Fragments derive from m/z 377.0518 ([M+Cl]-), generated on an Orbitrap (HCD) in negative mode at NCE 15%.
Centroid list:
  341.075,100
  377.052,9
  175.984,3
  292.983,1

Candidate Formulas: C13H18N4O3S2 (+1.1 ppm), C18H12F2N2O3 (+2.3 ppm), C11H20FN2O5PS (+2.8 ppm), C18H15FN2O2S (-4.2 ppm); 52 CHNOPSFCl formulas within 5 ppm
Formula: C13H18N4O3S2
Groups: amide; sulfonamide; thiophene; imidazole
Smiles: Cc1cc(S(N)(=O)=O)sc1C(=O)NCCCn1ccnc1C
